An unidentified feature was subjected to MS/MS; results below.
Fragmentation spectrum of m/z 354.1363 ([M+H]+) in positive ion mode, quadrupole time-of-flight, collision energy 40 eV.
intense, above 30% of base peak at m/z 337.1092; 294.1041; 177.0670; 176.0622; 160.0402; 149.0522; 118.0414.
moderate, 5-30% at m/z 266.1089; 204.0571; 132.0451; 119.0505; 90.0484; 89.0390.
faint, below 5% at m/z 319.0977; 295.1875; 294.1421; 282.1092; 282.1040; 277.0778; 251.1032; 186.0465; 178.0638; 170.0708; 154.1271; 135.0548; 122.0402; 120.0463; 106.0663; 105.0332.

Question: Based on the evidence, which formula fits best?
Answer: C18H16FN5O2
Question: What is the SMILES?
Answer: NC(=O)NCc1ccc(C(=O)Nc2c[nH]nc2-c2ccccc2F)cc1
